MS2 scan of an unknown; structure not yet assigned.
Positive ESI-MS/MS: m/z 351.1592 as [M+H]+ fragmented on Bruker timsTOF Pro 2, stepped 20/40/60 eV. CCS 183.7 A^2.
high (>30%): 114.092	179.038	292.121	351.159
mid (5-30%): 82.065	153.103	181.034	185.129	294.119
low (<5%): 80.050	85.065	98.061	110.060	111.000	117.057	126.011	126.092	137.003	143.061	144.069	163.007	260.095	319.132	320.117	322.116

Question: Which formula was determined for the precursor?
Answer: C17H24ClN4O2+
Question: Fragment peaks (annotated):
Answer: 320.117 C16H19ClN3O2+, 292.121 C15H19ClN3O+, 185.129 C9H17N2O2+, 179.038 C9H8ClN2+, 153.103 C8H13N2O+, 144.069 C9H8N2+, 114.092 C6H12NO+, 82.065 C5H8N+
Question: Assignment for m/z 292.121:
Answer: C15H19ClN3O+
Question: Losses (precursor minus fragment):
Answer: CH5N (methylamine) to 320.117
Question: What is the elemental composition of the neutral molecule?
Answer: C17H23ClN4O2
Question: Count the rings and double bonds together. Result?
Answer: 8
Question: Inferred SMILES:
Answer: CNC(=O)C1(COC)CCCN1Cc1nc2ccc(Cl)cc2n1C
Question: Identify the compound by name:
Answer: 1-[(6-chloro-1-methyl-1H-1,3-benzodiazol-2-yl)methyl]-2-(methoxymethyl)-N-methylpyrrolidine-2-carboxamide
